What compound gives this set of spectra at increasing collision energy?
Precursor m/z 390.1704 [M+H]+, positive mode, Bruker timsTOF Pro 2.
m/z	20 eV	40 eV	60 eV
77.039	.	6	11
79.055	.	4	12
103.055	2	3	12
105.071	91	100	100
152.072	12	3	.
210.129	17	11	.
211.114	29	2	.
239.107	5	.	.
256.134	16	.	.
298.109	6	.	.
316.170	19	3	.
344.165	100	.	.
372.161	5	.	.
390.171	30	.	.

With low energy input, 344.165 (C23H22NO2+) is the prominent product ion; with high energy input, 105.071 (C8H9+) is.
Formula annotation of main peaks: 344.165 C23H22NO2+, 316.170 C22H22NO+, 256.134 C16H18NO2+, 211.114 C15H15O+, 210.129 C15H16N+, 152.072 C8H10NO2+, 105.071 C8H9+, 103.055 C8H7+
Formula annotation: C24H23NO4
Can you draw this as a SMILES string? c1cc(CC(=O)Nc2cccc(CC(=O)O)c2)cc(OCc2cccc(C)c2)c1
